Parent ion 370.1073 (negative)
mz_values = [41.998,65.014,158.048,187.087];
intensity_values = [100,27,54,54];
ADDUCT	[M+Cl]-
FORMULA	C18H17N5O2
INSTRUMENT	Orbitrap ID-X
COLLISION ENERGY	60% (normalized)
